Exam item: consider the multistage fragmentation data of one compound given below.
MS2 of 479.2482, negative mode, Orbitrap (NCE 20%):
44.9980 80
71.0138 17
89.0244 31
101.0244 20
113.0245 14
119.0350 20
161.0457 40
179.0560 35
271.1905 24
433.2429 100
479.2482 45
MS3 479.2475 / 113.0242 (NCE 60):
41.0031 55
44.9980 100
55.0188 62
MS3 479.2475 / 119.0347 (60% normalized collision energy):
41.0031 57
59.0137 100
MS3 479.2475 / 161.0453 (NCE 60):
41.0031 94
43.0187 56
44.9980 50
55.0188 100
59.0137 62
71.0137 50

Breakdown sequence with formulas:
C22H39O11-, minus C17H34O8 gives C5H5O3-
C22H39O11-, minus C18H32O7 gives C4H7O4-
C22H39O11-, minus C16H30O6 gives C6H9O5-
ADDUCT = [M+HCOO]-
FORMULA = C21H38O9
CLASS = Lipids and lipid-like molecules / Prenol lipids
SMILES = CC(C)CCC1(O)C(=O)C(C)(C)C(OC2OC(CO)C(O)C(O)C2O)C(C)(C)C1O
